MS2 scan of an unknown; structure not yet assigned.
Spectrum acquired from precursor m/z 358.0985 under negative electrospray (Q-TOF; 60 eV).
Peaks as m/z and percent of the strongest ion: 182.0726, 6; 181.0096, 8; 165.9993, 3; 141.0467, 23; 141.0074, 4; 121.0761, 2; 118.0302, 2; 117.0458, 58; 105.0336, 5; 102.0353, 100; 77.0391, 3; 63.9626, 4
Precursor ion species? [M-H]-
Which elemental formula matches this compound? C16H17N5O3S
What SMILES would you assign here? N#Cc1ccccc1S(=O)(=O)N1CCCC(c2cc(C(N)=O)[nH]n2)C1
Any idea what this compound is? 3-[1-(2-cyanobenzenesulfonyl)piperidin-3-yl]-1H-pyrazole-5-carboxamide
